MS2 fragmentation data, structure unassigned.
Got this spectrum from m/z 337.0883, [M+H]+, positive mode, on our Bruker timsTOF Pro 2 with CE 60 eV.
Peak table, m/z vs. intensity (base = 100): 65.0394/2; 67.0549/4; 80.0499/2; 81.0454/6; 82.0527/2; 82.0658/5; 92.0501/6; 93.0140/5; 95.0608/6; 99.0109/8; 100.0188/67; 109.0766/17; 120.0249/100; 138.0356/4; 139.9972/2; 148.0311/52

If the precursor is [M+H]+, then M = 337.0883 - 1.0073 = 336.0810 Da.
For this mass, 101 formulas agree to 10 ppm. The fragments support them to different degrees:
C13H13FN6O2S +1.6 ppm, 100%
C10H14F2N6O3S -1.8 ppm, 100%
C12H15ClF2N4O3 +2.8 ppm, 100%
Coverage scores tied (C13H13FN6O2S, C10H14F2N6O3S); formula set to C13H13FN6O2S (+1.6 ppm, RDBE 10).
Diagnostic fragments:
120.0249 C7H3FN+, loss of C6H11N5O2S
93.0140 C6H2F+, loss of C7H12N6O2S
82.0658 C5H8N+, loss of C8H6FN5O2S
67.0549 C5H7+, loss of C8H7FN6O2S
Output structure N#Cc1ccc(S(=O)(=O)NC2CCc3nnnn3CC2)cc1F, formula C13H13FN6O2S.
